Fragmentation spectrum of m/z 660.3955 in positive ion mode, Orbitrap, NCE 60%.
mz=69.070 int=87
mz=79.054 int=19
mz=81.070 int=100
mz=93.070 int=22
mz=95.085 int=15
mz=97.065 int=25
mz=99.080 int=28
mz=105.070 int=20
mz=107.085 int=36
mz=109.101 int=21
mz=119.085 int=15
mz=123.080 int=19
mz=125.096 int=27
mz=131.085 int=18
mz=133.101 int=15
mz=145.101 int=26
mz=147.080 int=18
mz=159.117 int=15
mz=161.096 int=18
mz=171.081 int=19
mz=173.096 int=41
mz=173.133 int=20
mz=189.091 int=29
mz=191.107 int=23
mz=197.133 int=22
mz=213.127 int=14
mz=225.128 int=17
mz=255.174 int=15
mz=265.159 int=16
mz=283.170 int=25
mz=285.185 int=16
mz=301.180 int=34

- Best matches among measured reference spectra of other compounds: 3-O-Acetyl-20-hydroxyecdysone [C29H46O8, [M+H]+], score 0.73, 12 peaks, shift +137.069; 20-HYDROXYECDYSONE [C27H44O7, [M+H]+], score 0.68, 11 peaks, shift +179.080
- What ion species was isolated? [M+NH4]+
- Monoisotopic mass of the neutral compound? 642.3615
- State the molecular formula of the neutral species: C33H54O12
- Fragment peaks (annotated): 301.180 C19H25O3+, 189.091 C12H13O2+, 173.096 C12H13O+, 125.096 C8H13O+, 107.085 C8H11+, 99.080 C6H11O+, 81.070 C6H9+, 69.070 C5H9+
- Which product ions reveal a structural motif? 69.070 = prenyl cation
- how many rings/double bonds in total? 7
- Chemical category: Lipids and lipid-like molecules > Steroids and steroid derivatives > Bile acids, alcohols and derivatives
- What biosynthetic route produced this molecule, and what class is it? Terpenoids / Steroids / Ecdysteroids
- Which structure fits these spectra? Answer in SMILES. OC(CCC(C)(C)OC1OC(CO)C(O)C(O)C1O)C(C)(O)C1CCC2(O)C3=CC(=O)C4CC(O)C(O)CC4(C)C3CCC12C
- Taxa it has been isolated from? Rhaponticum carthamoides, Pfaffia iresinoides
